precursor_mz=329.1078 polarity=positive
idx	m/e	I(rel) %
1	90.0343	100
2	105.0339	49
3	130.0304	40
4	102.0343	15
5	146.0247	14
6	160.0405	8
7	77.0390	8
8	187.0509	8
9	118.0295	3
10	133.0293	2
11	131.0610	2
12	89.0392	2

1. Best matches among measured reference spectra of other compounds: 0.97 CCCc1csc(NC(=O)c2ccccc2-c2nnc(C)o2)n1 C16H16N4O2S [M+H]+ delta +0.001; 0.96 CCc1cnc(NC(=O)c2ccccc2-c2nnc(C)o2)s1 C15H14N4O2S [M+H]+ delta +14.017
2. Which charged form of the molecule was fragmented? [M+H]+
3. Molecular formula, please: C16H16N4O2S
4. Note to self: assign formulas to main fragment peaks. 187.0509 C10H7N2O2+; 130.0304 C8H4NO+; 105.0339 C7H5O+; 102.0343 C7H4N+; 90.0343 C6H4N+; 77.0390 C6H5+
5. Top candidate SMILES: CCCc1cnc(NC(=O)c2ccccc2-c2nnc(C)o2)s1
6. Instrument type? Bruker timsTOF Pro 2
7. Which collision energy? 60 eV
8. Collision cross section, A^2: 175.5
